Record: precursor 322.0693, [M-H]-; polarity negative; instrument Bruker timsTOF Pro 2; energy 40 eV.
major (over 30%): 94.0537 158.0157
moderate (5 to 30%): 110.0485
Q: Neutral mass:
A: 323.0762
Q: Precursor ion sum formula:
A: C14H16N3O2S2-
Q: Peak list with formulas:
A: 158.0157 C5H6N2O2S-, 94.0537 C5H6N2-
Q: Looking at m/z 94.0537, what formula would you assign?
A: C5H6N2-
Q: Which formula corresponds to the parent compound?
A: C14H17N3O2S2
Q: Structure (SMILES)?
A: Cc1n[nH]c(C)c1S(=O)(=O)N1c2ccccc2SCC1C
